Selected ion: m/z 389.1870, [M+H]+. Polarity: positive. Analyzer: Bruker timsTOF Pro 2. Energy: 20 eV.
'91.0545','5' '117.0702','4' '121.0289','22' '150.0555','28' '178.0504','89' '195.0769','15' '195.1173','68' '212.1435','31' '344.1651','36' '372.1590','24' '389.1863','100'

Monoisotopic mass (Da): 388.1787
Which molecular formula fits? C24H24N2O3
Mass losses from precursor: H3N (ammonia) to 372.1590, CH3NO (formamide (or NH3 + CO)) to 344.1651
List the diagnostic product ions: 91.0545 = benzyl/tropylium
How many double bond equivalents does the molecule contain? 14
Structure, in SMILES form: c1ccc(OCC(N)=O)c(C(=O)NC(C)C(c2ccccc2)c2ccccc2)c1
Putative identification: 2-(carbamoylmethoxy)-N-(1,1-diphenylpropan-2-yl)benzamide
